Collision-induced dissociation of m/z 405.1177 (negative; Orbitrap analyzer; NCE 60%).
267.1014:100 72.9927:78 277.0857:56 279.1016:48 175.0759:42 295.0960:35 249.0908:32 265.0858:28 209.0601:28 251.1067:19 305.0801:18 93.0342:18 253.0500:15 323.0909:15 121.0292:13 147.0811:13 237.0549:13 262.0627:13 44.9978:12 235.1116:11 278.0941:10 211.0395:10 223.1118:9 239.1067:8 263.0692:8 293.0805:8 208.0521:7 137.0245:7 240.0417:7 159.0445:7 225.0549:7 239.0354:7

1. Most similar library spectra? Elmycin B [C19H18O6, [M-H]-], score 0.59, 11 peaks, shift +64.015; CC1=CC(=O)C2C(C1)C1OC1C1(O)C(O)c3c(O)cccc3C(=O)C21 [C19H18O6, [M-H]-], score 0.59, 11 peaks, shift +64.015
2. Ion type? [M+HCOO]-
3. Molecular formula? C19H20O7
4. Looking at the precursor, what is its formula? C20H21O9-
5. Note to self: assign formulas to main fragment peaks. 279.1016 C18H15O3-; 277.0857 C18H13O3-; 267.1014 C17H15O3-
6. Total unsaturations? 10
7. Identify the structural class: Benzenoids / Tetralins
8. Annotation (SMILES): CC1CC(=O)C2C(O)(C1)CC(O)C13OC21C(=O)c1cccc(O)c1C3O
